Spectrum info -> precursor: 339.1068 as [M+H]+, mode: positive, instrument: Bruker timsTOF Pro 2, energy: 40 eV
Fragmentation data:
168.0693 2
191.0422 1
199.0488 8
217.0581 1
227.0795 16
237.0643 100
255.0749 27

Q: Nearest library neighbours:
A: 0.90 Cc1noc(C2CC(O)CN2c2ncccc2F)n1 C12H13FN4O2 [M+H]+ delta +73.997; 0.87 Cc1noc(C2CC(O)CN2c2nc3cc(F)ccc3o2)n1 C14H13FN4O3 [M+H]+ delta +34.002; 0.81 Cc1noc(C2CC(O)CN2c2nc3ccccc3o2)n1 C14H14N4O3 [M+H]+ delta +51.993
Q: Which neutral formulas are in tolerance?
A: C15H13F3N4O2 (+1.4 ppm), C17H16F2O5 (+8.7 ppm), C13H23Cl2F3O2 (-9.5 ppm); 88 CHNOPSFCl formulas within 10 ppm
Q: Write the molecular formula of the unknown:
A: C15H13F3N4O2
Q: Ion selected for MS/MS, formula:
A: C15H14F3N4O2+
Q: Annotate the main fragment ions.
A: 255.0749 C12H10F3N2O+, 237.0643 C12H8F3N2+, 227.0795 C11H10F3N2+, 199.0488 C9H6F3N2+
Q: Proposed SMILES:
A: Cc1nnc(C2CC(O)CN2c2ccc(C(F)(F)F)cc2C#N)o1
